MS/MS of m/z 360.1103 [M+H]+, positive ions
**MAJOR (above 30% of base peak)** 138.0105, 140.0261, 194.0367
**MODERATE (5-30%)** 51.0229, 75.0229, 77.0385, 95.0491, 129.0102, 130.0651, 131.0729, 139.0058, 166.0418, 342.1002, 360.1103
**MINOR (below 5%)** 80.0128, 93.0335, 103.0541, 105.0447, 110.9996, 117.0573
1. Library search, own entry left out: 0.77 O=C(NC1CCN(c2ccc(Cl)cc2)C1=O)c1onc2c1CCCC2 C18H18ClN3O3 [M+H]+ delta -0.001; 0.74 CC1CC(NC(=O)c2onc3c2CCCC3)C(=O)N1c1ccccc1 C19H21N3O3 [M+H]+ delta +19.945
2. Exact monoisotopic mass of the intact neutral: 359.1037
3. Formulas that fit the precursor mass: C16H14FN5O4 (+0.1 ppm), C18H18ClN3O3 (-1.8 ppm), C10H20Cl2FN7O2 (-2.6 ppm), C11H18ClN9OS (-3.7 ppm), C19H21NO2S2 (+4.6 ppm); 46 CHNOPSFCl formulas within 5 ppm
4. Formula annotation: C18H18ClN3O3
5. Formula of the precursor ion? C18H19ClN3O3+
6. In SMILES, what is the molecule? O=C(NC1CCN(c2ccccc2Cl)C1=O)c1onc2c1CCCC2
7. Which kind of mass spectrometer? Orbitrap ID-X, MSn scans merged into one pseudo-MS2
8. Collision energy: merged NCE 20/30/40/60
